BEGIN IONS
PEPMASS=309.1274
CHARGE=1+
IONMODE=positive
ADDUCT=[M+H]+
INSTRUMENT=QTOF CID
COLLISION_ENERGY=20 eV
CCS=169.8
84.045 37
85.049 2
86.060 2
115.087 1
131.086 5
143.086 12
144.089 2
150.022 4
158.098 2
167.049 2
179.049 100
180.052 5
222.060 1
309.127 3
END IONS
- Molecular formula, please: C15H20N2O3S
- What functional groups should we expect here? sulfonamide; benzene ring; morpholine
- What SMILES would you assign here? O=S(=O)(N1CC=C(c2ccccc2)CC1)N1CCOCC1
